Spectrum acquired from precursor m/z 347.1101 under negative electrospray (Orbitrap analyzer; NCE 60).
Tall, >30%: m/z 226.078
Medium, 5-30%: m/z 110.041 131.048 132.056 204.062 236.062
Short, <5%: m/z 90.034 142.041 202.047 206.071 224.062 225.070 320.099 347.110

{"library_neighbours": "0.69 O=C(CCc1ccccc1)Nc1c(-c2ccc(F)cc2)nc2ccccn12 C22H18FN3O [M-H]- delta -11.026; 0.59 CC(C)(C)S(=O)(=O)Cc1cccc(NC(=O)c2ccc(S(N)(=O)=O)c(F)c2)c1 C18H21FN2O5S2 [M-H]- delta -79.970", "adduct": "[M-H]-", "neutral_mass": "348.1187", "candidate_formulas": "C15H23ClFN2O2P (+1.2 ppm), C13H19F2N4O3P (+3.1 ppm), C20H14F2N4 (-3.7 ppm); 44 CHNOPSFCl formulas within 5 ppm", "formula": "C20H14F2N4", "groups": "aniline nitrogen; benzene ring; aryl fluoride", "smiles": "c1cccc2nc(Nc3ccc(F)cc3)c(Nc3ccc(F)cc3)nc12"}
